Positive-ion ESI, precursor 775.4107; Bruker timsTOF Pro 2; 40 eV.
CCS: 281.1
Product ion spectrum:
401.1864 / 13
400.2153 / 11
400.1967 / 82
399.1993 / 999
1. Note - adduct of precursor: [2M+Na]+
2. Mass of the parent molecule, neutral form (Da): 376.2111
3. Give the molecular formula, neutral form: C19H28N4O4
